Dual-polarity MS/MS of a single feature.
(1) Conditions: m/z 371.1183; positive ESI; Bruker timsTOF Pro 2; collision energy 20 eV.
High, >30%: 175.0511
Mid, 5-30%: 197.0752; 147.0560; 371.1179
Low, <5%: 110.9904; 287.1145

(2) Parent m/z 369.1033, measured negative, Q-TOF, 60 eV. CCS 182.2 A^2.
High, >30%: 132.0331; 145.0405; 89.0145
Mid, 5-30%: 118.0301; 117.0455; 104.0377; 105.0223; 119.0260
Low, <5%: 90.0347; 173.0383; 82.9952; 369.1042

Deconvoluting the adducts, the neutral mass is 370.1110 from 371.1183 as [M+H]+, 370.1106 from 369.1033 as [M-H]-.
Molecular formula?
C18H18N4O3S
Q: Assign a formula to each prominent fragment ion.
from the [M-H]- precursor, 145.0405 C8H5N2O-; 132.0331 C7H4N2O-; 118.0301 C7H4NO-; 117.0455 C7H5N2-; 89.0145 C5HN2-
Identified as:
4-methyl-2-oxo-1-{2-oxo-2-[4-(thiophene-2-carbonyl)piperazin-1-yl]ethyl}-1,2-dihydropyridine-3-carbonitrile
Structure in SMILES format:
Cc1ccn(CC(=O)N2CCN(C(=O)c3cccs3)CC2)c(=O)c1C#N
